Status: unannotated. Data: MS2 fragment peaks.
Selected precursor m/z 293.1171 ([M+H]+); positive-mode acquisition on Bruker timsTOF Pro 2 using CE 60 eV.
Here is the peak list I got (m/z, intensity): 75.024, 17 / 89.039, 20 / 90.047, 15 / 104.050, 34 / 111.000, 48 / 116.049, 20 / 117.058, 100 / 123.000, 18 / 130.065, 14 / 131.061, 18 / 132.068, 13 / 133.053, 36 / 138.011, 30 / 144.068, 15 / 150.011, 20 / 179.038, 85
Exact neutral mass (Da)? 292.1091
Major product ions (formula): 138.011 C7H5ClN+; 111.000 C6H4Cl+; 104.050 C7H6N+
Anyone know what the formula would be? C14H17ClN4O
From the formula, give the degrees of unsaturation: 8
In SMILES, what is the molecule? CC(C)CCn1cc(C(=O)Nc2ccccc2Cl)nn1
